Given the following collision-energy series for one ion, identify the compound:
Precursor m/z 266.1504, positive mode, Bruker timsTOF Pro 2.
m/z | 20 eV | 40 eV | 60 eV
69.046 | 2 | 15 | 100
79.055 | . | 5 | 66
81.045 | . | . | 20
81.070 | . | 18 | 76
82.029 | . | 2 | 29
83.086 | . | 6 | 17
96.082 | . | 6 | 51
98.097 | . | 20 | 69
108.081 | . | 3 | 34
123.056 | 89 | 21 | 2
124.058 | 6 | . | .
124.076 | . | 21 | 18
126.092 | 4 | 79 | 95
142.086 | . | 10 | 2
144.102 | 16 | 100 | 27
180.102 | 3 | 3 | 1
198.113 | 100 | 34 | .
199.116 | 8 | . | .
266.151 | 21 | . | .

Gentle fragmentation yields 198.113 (C10H16NO3+) as the main ion, while stronger fragmentation makes 69.046 (C3H5N2+) the main ion.
PRECURSOR_TYPE: [M+H]+. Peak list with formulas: 198.113 C10H16NO3+, 144.102 C7H14NO2+, 142.086 C7H12NO2+, 126.092 C7H12NO+, 124.076 C7H10NO+, 123.056 C6H7N2O+, 108.081 C7H10N+, 98.097 C6H12N+. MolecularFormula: C13H19N3O3. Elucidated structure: CC1CC(C(=O)O)CCN1C(=O)CCn1cccn1.
